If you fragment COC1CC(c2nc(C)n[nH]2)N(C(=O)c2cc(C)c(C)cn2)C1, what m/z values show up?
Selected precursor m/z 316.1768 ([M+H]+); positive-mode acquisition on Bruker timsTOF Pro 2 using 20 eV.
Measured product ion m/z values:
mass/charge,norm. int.,assignment
106.0655,4,C7H8N+
134.0666,21,
151.0871,5,C8H11N2O+
189.1032,6,C11H13N2O+
207.1137,46,C11H15N2O2+
217.1090,3,
233.1289,9,C13H17N2O2+
284.1512,8,C15H18N5O+
316.1779,100,C16H22N5O2+
